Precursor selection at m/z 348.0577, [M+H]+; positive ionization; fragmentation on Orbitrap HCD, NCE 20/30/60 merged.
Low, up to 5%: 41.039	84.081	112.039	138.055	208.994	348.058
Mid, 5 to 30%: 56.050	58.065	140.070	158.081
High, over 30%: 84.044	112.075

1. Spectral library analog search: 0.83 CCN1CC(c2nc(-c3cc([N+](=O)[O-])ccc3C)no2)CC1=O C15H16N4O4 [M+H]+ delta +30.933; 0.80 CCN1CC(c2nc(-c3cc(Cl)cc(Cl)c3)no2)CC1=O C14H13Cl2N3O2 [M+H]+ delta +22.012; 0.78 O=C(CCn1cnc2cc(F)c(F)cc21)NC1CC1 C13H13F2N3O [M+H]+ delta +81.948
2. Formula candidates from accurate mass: C10H18FNO7S2 (-1.3 ppm), C16H14ClN3O2S (+2.6 ppm), C14H10FN5O3S (+4.6 ppm); 56 CHNOPSFCl formulas within 5 ppm
3. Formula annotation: C16H14ClN3O2S
4. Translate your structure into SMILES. C1(=O)CC(c2nc(-c3sc4ccccc4c3Cl)no2)CN1CC
